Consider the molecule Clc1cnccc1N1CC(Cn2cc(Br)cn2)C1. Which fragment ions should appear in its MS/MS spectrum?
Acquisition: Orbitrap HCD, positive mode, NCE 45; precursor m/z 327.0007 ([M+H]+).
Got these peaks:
141.0211[100%](C6H6ClN2+) 198.9865[86%](C7H8BrN2+) 158.9551[41%](C4H4BrN2+) 181.0526[30%](C9H10ClN2+) 145.0758[29%](C9H9N2+) 129.0212[16%](C5H6ClN2+) 327.0007[15%](C12H13BrClN4+) 119.0601[14%](C7H7N2+) 169.0526[12%](C8H10ClN2+) 146.0836[10%](C9H10N2+) 120.0680[8%](C7H8N2+) 184.9708[6%](C6H6BrN2+)
